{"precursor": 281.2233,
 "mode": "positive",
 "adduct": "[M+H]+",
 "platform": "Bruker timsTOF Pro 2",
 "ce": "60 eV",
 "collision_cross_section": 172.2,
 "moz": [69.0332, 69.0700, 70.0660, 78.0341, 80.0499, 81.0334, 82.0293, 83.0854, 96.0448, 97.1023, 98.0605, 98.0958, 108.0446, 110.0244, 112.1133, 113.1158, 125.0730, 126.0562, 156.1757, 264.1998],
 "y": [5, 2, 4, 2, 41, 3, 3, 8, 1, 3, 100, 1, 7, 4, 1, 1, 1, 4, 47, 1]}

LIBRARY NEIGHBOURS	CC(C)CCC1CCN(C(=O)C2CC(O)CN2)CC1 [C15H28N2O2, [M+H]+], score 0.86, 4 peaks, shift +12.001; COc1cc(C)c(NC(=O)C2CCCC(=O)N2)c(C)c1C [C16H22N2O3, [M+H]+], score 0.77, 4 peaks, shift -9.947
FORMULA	C16H28N2O2
SMILES	CCC1(CC)CCCN(C(=O)C2CCNC(=O)C2)CC1
NAME	4-(4,4-diethylazepane-1-carbonyl)piperidin-2-one
